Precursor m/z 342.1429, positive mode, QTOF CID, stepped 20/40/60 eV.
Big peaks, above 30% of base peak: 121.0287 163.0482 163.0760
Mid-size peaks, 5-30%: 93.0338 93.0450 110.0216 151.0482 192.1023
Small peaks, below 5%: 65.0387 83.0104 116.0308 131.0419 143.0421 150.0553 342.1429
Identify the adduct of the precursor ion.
[M+H]+
Composition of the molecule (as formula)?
C16H18F3N3O2
What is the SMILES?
CC(C)Oc1ccc(C(=O)NCc2cnn(CC(F)(F)F)c2)cc1
